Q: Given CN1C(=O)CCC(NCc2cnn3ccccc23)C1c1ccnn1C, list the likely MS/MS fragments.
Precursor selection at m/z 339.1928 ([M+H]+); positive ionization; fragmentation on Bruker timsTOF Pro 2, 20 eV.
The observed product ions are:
|| m/z || Int. || annotation ||
|| 127.0880 || 7 || C6H11N2O+ ||
|| 131.0607 || 100 || C8H7N2+ ||
|| 153.1015 || 5 ||  ||
|| 178.0973 || 18 || C9H12N3O+ ||
|| 190.0979 || 22 || C10H12N3O+ ||
|| 192.1165 || 5 ||  ||
|| 204.1135 || 5 || C11H14N3O+ ||
|| 212.0827 || 8 || C12H10N3O+ ||
|| 221.1402 || 27 || C11H17N4O+ ||
|| 225.1140 || 4 || C13H13N4+ ||
|| 308.1483 || 5 || C17H18N5O+ ||
|| 322.1660 || 5 || C18H20N5O+ ||
|| 323.1758 || 8 ||  ||
|| 339.1877 || 5 ||  ||
CCS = 197.3
